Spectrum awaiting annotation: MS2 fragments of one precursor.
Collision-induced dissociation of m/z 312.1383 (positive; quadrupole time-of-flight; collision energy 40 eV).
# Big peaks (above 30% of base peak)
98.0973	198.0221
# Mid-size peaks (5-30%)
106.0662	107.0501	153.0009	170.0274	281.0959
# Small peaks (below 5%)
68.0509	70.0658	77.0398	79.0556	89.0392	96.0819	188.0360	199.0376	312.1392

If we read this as [M+H]+, the neutral should be 312.1383 - 1.0073 = 311.1310 Da.
Accurate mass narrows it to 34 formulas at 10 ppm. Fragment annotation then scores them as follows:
C12H15F2N7O +1.3 ppm, 99%
C14H21N3O3S +2.1 ppm, 99%
C11H19F2N3O5 +5.6 ppm, 95%
Product-ion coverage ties C14H21N3O3S with C12H15F2N7O; formula assigned as C14H21N3O3S (+2.1 ppm, RDBE 6).
How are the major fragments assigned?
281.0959 C13H17N2O3S+, loss of methylamine (CH5N)
198.0221 C8H8NO3S+, loss of C6H14N2
170.0274 C7H8NO2S+, loss of C7H14N2O
153.0009 C7H5O2S+, loss of C7H17N3O
106.0662 C7H8N+, loss of C7H14N2O3S
98.0973 C6H12N+, loss of C8H10N2O3S
96.0819 C6H10N+, loss of C8H12N2O3S
89.0392 C7H5+, loss of C7H17N3O3S
70.0658 C4H8N+, loss of C10H14N2O3S
Fragment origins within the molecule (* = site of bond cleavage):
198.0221 *C(=O)c1cc(S(N)(=O)=O)ccc1C
170.0274 *c1cc(S(N)(=O)=O)ccc1C
153.0009 *c1cc(S(*)(=O)=O)ccc1C
98.0973 *C1CCCN(C)C1
Answer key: 2-methyl-N-(1-methylpiperidin-3-yl)-5-sulfamoylbenzamide (C14H21N3O3S); SMILES S(N)(=O)(=O)c1ccc(C)c(C(=O)NC2CCCN(C)C2)c1
